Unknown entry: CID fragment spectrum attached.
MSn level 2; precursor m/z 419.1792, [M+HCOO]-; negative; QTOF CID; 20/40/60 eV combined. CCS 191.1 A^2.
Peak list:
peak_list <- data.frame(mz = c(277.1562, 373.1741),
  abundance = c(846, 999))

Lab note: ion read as [M+HCOO]-, so M = 419.1792 - 44.9982 = 374.1810 Da.
Searched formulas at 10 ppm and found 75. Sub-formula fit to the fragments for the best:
C16H22N8O3 -1.3 ppm, 100%
C18H25F3N2O3 -2.0 ppm, 100%
C15H26N4O7 +2.3 ppm, 100%
Spectrum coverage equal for C18H25F3N2O3 and C16H22N8O3. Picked C18H25F3N2O3, -2.0 ppm, RDBE 6.
Annotated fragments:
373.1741 C18H24F3N2O3-, loss of formic acid from the adduct (CH2O2)
277.1562 C15H21N2O3-, loss of C4H5F3O2
Substructure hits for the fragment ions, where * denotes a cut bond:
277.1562 *Oc1ncccc1C(=O)NCC1(CCO)CCCCC1
ID: CC(Oc1ncccc1C(=O)NCC1(CCO)CCCCC1)C(F)(F)F  FORMULA: C18H25F3N2O3
